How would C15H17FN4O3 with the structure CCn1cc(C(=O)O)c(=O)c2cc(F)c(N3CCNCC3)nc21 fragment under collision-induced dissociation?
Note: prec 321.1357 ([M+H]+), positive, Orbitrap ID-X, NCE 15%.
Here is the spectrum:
• 234.104 → 59 C12H13FN3O+;
• 257.140 → 102 C14H17N4O+;
• 277.147 → 206 C14H18FN4O+;
• 321.136 → 999 C15H18FN4O3+
